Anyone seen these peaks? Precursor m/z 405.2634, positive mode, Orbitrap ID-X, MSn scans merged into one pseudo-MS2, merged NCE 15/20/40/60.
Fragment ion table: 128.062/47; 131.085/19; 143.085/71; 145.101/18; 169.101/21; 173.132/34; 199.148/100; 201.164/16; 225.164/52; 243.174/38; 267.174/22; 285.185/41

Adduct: [M+H]+
Formula: C24H36O5
Fragments: 285.185 C19H25O2+, 267.174 C19H23O+, 243.174 C17H23O+, 225.164 C17H21+, 199.148 C15H19+, 173.132 C13H17+, 143.085 C11H11+, 128.062 C10H8+
Class: Lactones / Delta valerolactones
Np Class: Polyketides; Cyclic polyketides; Monacolins and Monacolin derivatives
Smiles: CCC(C)C(=O)OC1CC(C)C=C2C=CC(C)C(CCC3CC(O)CC(=O)O3)C21
Name: lovastatin
Reported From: Aspergillus terreus, Monascus ruber, Monascus purpureus, Monascus pilosus, among others
